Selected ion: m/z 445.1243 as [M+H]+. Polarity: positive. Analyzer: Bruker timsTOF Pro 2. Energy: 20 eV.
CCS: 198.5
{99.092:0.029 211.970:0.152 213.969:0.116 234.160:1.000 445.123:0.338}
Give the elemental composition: C21H25BrN4O2. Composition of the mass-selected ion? C21H26BrN4O2+. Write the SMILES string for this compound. c1cccc(CNC(=O)CN2CCN(C(=O)Cc3nc(C)ccc3Br)CC2)c1. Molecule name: N-benzyl-2-{4-[2-(3-bromo-6-methylpyridin-2-yl)acetyl]piperazin-1-yl}acetamide.
